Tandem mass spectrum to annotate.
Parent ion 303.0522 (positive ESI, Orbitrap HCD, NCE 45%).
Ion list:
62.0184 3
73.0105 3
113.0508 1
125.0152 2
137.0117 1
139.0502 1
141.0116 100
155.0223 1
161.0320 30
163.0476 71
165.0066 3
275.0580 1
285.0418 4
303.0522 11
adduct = [M+H]+
formula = C11H9F3N4OS
groups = amide, thiazole, pyrimidine, trifluoromethyl
smiles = Cc1nc(C(=O)Nc2ncc(C)s2)cc(C(F)(F)F)n1
